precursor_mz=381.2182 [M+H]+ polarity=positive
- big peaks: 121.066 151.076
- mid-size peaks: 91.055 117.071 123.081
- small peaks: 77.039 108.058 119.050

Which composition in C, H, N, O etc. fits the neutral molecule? C23H28N2O3
Identify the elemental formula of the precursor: C23H29N2O3+
Annotate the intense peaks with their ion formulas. 151.076 C9H11O2+, 123.081 C8H11O+, 121.066 C8H9O+
Fragment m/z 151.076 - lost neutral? C14H18N2O
Substructures: amide, methoxy, tertiary amine, benzene ring, piperazine
Putative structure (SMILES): COc1ccc(OC)c(CN2CCN(C(=O)C3(c4ccccc4)CC3)CC2)c1
Instrument: Bruker timsTOF Pro 2
Energy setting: 40 eV
Collision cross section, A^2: 195.2
